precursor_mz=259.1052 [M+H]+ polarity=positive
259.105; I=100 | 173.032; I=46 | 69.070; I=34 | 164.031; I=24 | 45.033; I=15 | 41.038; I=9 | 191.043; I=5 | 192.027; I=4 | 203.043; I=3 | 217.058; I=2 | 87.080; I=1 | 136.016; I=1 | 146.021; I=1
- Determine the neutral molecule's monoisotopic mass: 258.0980
- Formula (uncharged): C12H13F3N2O
- Main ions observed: 191.043 C7H6F3N2O+, 173.032 C7H4F3N2+, 69.070 C5H9+, 45.033 C2H5O+, 41.038 C3H5+
- Rings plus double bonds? 6
- What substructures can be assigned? pyridine, trifluoromethyl
- Resolved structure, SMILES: c1(C2=NC(C(C)C)CO2)ccc(C(F)(F)F)cn1
- Instrument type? Orbitrap ID-X
- Energy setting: merged NCE 20/30/60
